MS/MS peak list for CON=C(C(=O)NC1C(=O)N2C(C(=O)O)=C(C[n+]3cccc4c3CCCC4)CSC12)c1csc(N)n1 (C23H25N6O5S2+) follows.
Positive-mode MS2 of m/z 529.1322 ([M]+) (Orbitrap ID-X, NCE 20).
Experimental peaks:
up to 5%: 112.021 / 139.032 / 152.017 / 156.022 / 241.040 | 5 to 30%: 167.028 / 324.059 | over 30%: 134.096
